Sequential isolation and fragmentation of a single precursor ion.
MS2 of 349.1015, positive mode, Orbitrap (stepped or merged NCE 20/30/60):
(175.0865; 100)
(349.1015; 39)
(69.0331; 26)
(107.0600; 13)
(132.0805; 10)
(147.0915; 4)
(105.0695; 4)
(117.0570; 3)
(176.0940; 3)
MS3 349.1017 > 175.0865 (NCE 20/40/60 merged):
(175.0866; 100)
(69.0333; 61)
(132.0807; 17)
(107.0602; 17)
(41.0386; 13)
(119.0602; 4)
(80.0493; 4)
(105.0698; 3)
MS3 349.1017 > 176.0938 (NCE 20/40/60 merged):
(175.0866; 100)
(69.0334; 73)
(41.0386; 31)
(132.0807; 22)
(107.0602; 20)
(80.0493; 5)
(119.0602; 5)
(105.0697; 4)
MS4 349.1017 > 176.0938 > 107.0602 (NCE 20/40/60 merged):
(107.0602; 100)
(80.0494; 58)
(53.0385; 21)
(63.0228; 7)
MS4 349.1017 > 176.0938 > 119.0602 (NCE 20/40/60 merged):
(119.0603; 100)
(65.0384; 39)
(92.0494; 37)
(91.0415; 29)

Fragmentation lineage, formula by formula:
C17H18FN2O3S+ -(C7H7FO2S)-> C10H11N2O+
C17H18FN2O3S+ -(C7H6FO2S)-> C10H12N2O+ -(C4H5O)-> C6H7N2+
C17H18FN2O3S+ -(C7H6FO2S)-> C10H12N2O+ -(C3H5O)-> C7H7N2+
Adduct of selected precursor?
[M+H]+
Candidate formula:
C17H17FN2O3S
Propose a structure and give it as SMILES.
Cc1cc(S(=O)(=O)Nc2ccc(N3CCCC3=O)cc2)ccc1F
